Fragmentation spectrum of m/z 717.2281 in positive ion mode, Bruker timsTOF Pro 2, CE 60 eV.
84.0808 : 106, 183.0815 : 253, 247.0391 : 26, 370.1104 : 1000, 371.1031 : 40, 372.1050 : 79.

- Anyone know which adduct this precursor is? [2M+Na]+
- Suggest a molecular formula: C18H21NO4S
- Top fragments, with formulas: 84.0808 C5H10N+
- SMILES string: O=S(=O)(NCC1CCCO1)c1ccc(-c2ccc(OC)cc2)cc1
- Known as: 4'-methoxy-N-[(oxolan-2-yl)methyl]-[1,1'-biphenyl]-4-sulfonamide
